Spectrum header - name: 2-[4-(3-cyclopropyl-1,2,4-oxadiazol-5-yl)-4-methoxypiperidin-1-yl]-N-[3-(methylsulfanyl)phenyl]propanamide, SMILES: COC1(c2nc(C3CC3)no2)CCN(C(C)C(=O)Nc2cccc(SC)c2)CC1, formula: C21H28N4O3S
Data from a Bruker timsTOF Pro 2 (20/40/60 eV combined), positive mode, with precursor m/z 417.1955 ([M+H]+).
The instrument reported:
417.196,625(C21H29N4O3S+) 385.170,57(C20H25N4O2S+) 250.155,999(C13H20N3O2+) 218.129,95(C12H16N3O+) 206.129,167(C11H16N3O+) 163.087,146(C9H11N2O+) 152.053,130(C8H10NS+) 140.108,106(C8H14NO+) 124.077,38(C7H10NO+) 123.056,32(C6H7N2O+) 108.081,30(C7H10N+) 95.061,39(C5H7N2+)
CCS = 215.6
